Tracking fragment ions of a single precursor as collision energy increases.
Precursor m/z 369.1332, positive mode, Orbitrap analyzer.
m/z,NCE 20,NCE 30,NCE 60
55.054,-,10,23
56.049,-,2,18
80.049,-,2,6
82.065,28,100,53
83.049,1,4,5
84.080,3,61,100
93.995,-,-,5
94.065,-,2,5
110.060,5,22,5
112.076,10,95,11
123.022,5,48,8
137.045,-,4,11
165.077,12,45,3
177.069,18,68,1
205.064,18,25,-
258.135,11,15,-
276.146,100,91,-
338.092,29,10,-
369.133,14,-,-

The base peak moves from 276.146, C13H18N5O2+, at the lowest energy to 84.080, C5H10N+, at the highest.
Precursor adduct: [M+H]+. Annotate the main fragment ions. 338.092 C13H16N5O4S+, 276.146 C13H18N5O2+, 258.135 C13H16N5O+, 177.069 C6H13N2O2S+, 165.077 C7H9N4O+, 137.045 C5H5N4O+, 123.022 C2H7N2O2S+, 84.080 C5H10N+. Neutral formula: C14H20N6O4S. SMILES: S(=O)(=O)(NC)N1CCC(c2nc(-c3cnc(OCC)cn3)no2)CC1.
